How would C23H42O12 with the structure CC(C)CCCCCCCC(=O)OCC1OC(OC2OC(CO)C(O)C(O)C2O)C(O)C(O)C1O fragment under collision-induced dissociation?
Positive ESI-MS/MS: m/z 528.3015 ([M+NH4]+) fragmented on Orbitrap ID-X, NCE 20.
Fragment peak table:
{(331.2118, 999), (313.2014, 277), (127.0389, 126), (145.0496, 111), (151.1482, 51), (295.1909, 45), (85.0283, 36), (95.0855, 33), (169.1589, 29), (97.0284, 27)}
